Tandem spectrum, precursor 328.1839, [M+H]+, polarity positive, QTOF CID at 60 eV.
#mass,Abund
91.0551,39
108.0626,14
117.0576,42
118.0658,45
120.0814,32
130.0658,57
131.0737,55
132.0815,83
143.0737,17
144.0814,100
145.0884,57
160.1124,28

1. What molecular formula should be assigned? C16H23F2N3O2
2. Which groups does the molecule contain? alcohol, aniline nitrogen, urea, benzene ring
3. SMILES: CN1CCC(CNC(=O)N(CCO)CC(F)F)c2ccccc21
